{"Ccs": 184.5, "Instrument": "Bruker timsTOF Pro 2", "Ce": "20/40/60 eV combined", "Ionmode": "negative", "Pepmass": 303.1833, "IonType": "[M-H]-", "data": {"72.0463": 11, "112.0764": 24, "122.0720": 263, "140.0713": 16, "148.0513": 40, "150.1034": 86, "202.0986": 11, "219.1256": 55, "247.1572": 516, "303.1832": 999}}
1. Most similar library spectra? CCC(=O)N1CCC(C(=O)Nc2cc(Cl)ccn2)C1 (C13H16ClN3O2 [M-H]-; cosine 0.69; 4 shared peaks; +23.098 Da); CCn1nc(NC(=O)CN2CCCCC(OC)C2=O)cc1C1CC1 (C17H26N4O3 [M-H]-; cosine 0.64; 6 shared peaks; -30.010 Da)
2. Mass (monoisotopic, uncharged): 304.1899
3. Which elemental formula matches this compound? C16H24N4O2
4. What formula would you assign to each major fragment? 247.1572 C13H19N4O-; 219.1256 C11H15N4O-; 150.1034 C8H12N3-; 148.0513 C7H6N3O-; 122.0720 C6H8N3-
5. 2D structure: CCC(=O)N1CCC(C(=O)Nc2cc(C3CC3)n(CC)n2)C1
